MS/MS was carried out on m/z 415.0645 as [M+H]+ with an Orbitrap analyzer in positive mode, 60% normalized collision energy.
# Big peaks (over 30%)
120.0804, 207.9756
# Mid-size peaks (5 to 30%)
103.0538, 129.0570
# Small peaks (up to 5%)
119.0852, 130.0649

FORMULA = C20H19BrN2O3
SMILES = O=C(CCn1ccc2c(Br)cccc21)NC(Cc1ccccc1)C(=O)O
